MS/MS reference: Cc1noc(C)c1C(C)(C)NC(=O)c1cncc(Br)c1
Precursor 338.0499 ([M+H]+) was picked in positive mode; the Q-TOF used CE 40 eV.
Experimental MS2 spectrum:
<ms2>
  <peak m_z="79.055" rel="0.05"/>
  <peak m_z="80.050" rel="0.05" label="C5H6N+"/>
  <peak m_z="81.058" rel="0.06"/>
  <peak m_z="96.081" rel="0.62" label="C6H10N+"/>
  <peak m_z="98.060" rel="0.05" label="C5H8NO+"/>
  <peak m_z="138.092" rel="0.29" label="C8H12NO+"/>
  <peak m_z="155.945" rel="0.22" label="C5H3BrN+"/>
  <peak m_z="157.960" rel="0.26" label="C5H5BrN+"/>
  <peak m_z="183.940" rel="0.46" label="C6H3BrNO+"/>
  <peak m_z="200.966" rel="1.00" label="C6H6BrN2O+"/>
</ms2>
Ion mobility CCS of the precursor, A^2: 175.0
